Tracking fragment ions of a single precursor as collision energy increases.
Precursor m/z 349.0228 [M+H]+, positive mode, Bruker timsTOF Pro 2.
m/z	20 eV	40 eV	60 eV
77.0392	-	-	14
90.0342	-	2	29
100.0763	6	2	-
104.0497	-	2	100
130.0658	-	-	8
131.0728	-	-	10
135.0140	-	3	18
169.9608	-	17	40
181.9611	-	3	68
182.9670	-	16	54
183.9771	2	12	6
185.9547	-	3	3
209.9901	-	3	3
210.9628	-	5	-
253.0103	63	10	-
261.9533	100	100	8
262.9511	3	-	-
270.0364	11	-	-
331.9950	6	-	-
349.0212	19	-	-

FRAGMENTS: 270.0364 C11H15BrN2O+, 261.9533 C8H9BrNO2S+, 253.0103 C11H12BrNO+, 183.9771 C7H7BrN+, 181.9611 C7H5BrN+, 169.9608 C6H5BrN+, 135.0140 C7H5NS+, 77.0392 C6H5+
FORMULA: C12H17BrN2O3S
SMILES: CC(C)(CNc1c(Br)cccc1S(C)(=O)=O)C(N)=O
